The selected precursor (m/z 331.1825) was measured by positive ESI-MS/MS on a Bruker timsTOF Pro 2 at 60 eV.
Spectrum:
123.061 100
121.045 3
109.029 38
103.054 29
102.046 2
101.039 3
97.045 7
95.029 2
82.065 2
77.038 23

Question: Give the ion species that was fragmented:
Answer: [M+H]+
Question: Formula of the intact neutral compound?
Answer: C19H23FN2O2
Question: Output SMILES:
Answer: Cc1ccc(F)cc1CN1CCC(NC(=O)c2ccoc2C)CC1
